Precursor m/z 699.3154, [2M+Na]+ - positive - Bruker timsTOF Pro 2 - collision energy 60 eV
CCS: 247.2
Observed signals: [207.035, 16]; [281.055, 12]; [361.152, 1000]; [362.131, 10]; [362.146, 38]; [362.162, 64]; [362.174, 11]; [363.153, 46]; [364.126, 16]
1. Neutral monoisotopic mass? 338.1630
2. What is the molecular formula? C20H22N2O3
3. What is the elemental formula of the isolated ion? C40H44N4NaO6+
4. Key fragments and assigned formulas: 361.152 C20H22N2NaO3+
